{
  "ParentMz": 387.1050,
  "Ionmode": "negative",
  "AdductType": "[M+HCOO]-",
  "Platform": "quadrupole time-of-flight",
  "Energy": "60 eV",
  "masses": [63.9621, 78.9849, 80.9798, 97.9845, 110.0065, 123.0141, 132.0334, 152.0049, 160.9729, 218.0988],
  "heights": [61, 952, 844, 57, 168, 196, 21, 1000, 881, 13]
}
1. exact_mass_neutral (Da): 342.1072
2. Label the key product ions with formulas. 160.9729 C5H5O2S2-, 152.0049 C6H4N2OS-, 110.0065 C5H4NS-, 80.9798 C4HS-, 78.9849 CH3O2S-
3. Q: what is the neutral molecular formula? C15H22N2O3S2
4. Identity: 1-[(5-methanesulfonylthiophen-2-yl)methyl]-3-({spiro[2.4]heptan-4-yl}methyl)urea
5. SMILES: C1(CNC(=O)NCc2ccc(S(C)(=O)=O)s2)CCCC12CC2
